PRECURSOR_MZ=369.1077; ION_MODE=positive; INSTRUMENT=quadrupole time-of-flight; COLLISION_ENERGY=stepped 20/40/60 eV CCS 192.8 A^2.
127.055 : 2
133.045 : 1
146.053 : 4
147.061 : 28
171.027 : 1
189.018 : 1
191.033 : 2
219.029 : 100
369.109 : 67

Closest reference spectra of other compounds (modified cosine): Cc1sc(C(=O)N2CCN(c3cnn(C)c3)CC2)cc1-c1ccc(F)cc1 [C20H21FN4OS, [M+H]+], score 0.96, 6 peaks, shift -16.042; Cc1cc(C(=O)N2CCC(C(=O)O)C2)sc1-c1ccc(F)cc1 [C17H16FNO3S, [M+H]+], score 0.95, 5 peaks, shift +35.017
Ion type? [M+H]+
Monoisotopic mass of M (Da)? 368.0995
What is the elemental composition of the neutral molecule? C20H17FN2O2S
Looking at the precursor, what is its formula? C20H18FN2O2S+
Interpreted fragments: 219.029 C12H8FOS+
functional_groups: amide; benzene ring; pyridine; thiophene; aryl fluoride
Predicted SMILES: Cc1cnc2c(c1)N(C(=O)c1cc(-c3ccc(F)cc3)c(C)s1)CCO2
